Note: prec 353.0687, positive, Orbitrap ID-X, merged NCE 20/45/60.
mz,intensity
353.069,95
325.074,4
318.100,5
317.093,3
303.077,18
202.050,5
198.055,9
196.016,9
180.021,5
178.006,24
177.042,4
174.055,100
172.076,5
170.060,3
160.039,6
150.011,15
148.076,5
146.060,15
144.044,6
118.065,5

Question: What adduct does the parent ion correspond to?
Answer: [M+H]+
Question: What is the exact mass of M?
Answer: 352.0615
Question: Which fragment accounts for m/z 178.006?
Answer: C9H5ClNO+
Question: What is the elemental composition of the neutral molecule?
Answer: C19H13ClN2O3
Question: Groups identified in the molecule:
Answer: ketone; phenol; aniline nitrogen; benzene ring; indole; aryl chloride
Question: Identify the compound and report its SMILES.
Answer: c1c(O)ccc2c1c1c(n2C)C(=O)C=C(Nc2ccc(Cl)cc2)C1=O
Question: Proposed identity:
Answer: Antifungal agent 1
